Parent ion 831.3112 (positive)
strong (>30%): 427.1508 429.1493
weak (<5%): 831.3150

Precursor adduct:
[2M+Na]+
MolecularFormula:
C20H25ClN4O3
What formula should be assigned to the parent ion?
C40H50Cl2N8NaO6+
MS2 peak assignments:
427.1508 C20H25ClN4NaO3+
How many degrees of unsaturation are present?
10
Which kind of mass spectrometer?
Bruker timsTOF Pro 2
Energy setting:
20/40/60 eV combined
CCS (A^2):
272.0
